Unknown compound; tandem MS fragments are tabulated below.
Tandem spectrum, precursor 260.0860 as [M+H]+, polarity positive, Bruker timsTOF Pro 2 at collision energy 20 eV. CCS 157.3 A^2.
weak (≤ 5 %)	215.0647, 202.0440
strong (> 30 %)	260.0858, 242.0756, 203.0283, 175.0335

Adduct [M+H]+ -> M = 260.0860 - 1.0073 = 259.0787 Da
My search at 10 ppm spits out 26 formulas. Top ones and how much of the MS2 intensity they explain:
C8H16F2NO4P +0.9 ppm, 100%
C7H12F3N3O4 +2.8 ppm, 100%
C13H13N3OS +3.1 ppm, 100%
C12H15ClFNO2 +4.6 ppm, 53%
C11H15FNO3P +5.3 ppm, 53%
NOTE: C13H13N3OS and C7H12F3N3O4 tie on coverage -> reporting C13H13N3OS (+3.1 ppm, RDBE 9)
Here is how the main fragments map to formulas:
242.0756 C13H12N3S+, loss of water (H2O)
203.0283 C10H7N2OS+, loss of C3H7N
175.0335 C9H7N2S+, loss of C4H7NO
Confirmed: C=CCNC(=O)Cc1csc(-c2ccccn2)n1 (C13H13N3OS).
